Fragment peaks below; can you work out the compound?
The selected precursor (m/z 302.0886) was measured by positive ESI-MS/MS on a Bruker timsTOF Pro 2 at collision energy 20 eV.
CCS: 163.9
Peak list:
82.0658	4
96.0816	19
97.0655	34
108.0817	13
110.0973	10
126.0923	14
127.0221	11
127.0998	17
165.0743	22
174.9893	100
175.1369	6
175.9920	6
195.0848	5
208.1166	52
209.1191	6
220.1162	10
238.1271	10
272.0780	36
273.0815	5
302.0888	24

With [M+H-H2O]+ as the ion type, we get M = 302.0886 + 17.0033 = 319.0919.
Mass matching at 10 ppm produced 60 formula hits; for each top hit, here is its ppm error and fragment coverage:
C12H19FN3O2PS -0.2 ppm, 95%
C13H21NO4S2 +2.2 ppm, 97%
C10H19F2NO6S +5.6 ppm, 91%
Fragment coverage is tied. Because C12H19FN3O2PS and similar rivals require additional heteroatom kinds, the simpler C13H21NO4S2 is chosen (+2.2 ppm; RDBE 4).
Diagnostic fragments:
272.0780 C12H18NO2S2+, loss of formaldehyde (CH2O)
174.9893 C6H7O2S2+, loss of C7H13NO
127.0998 C7H13NO+, loss of C6H7O2S2
97.0655 C6H9O+, loss of C7H11NO2S2
96.0816 C6H10N+, loss of C7H10O3S2
We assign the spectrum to N-[(4-hydroxyoxan-4-yl)methyl]-N,4,5-trimethylthiophene-2-sulfonamide, formula C13H21NO4S2, SMILES Cc1cc(S(=O)(=O)N(C)CC2(O)CCOCC2)sc1C.
